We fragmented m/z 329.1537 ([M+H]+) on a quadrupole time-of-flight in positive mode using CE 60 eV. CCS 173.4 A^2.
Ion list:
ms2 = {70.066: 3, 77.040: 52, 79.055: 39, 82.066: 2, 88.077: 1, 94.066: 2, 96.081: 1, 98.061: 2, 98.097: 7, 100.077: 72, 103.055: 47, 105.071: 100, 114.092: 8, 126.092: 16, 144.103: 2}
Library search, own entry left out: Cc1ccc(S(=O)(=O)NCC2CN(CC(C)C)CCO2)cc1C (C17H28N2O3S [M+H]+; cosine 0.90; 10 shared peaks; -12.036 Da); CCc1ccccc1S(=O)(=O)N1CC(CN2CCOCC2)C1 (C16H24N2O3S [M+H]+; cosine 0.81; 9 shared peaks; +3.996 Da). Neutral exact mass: 328.1457. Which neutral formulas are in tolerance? C15H24N2O4S (+2.3 ppm), C11H23F2N4O3P (-3.5 ppm), C10H22F2N6O2S (-8.8 ppm); 50 CHNOPSFCl formulas within 10 ppm. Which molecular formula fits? C15H24N2O4S. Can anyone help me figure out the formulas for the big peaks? 105.071 C8H9+, 100.077 C5H10NO+, 77.040 C6H5+. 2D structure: CCc1ccccc1S(=O)(=O)NCC(O)CN1CCOCC1.
